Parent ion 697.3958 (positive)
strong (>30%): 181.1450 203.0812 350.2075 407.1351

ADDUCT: [2M+H]+
FORMULA: C21H24N4O
FRAGMENTS: 181.1450 C9H17N4+
SMILES: C(C(=O)NC(c1nnc2n1CCC2)C(C)C)c1cccc2ccccc12
INSTRUMENT: Bruker timsTOF Pro 2
COLLISION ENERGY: 60 eV
CCS: 243.7
